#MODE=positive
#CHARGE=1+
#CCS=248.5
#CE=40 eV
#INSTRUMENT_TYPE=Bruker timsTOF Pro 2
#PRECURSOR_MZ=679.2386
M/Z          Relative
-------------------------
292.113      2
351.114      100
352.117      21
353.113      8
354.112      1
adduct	[2M+Na]+
neutral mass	328.1245
formula	C18H20N2O2S
precursor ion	C36H40N4NaO4S2+
groups	amide; thioether; benzene ring
smiles	Cc1ccccc1NC(=O)C(C)SCC(=O)Nc1ccccc1
